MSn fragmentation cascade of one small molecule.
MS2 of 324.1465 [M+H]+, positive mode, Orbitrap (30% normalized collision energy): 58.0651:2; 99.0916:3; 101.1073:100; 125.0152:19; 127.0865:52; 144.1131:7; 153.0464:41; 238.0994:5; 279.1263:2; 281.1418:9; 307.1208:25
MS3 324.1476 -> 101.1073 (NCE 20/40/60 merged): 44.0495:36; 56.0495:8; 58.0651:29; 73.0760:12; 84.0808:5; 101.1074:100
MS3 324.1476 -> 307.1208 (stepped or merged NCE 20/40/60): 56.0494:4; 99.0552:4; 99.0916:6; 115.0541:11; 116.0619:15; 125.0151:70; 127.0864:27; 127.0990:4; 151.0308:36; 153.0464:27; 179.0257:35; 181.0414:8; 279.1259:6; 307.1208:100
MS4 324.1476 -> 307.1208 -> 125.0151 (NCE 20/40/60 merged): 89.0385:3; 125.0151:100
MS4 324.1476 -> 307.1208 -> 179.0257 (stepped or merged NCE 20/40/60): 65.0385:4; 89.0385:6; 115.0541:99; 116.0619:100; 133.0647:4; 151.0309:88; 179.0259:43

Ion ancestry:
C16H23ClN3O2+ -(C11H10ClNO2)-> C5H13N2+
C16H23ClN3O2+ -(H3N)-> C16H20ClN2O2+ -(C9H14N2O2)-> C7H6Cl+
C16H23ClN3O2+ -(H3N)-> C16H20ClN2O2+ -(C6H12N2O)-> C10H8ClO+
Formula: C16H22ClN3O2
Proposed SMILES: CC(Cc1cccc(Cl)c1)C(=O)N1CCCN(C(N)=O)CC1
